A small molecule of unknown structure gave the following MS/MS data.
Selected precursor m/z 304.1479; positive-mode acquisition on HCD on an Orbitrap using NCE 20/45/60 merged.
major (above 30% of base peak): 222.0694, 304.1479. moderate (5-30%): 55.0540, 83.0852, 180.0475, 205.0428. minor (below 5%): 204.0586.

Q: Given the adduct [M+H]+, what is the neutral mass? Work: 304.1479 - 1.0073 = 303.1406 Da.
Note: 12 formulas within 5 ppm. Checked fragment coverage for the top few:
C10H20F3N3O4 +0.1 ppm, 95%
C16H21N3OS +0.3 ppm, 100%
C8H23ClFN7S -0.7 ppm, 98%
C15H23ClFNO2 +1.6 ppm, 95%
C14H23FNO3P +2.2 ppm, 95%
Selected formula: C16H21N3OS (error +0.3 ppm, RDBE 8).
Going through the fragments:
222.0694 C10H12N3OS+, loss of C6H10
205.0428 C10H9N2OS+, loss of C6H13N
83.0852 C6H11+, loss of C10H11N3OS
55.0540 C4H7+, loss of C12H15N3OS
Likely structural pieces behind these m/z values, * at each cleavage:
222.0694 *Nc1nc2sc3c(c2c(=O)[nH]1)CCCC3
205.0428 *c1nc2sc3c(c2c(=O)[nH]1)CCCC3
83.0852 *C1CCCCC1
Everything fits O=c1[nH]c(NC2CCCCC2)nc2sc3c(c12)CCCC3, a C16H21N3OS molecule.
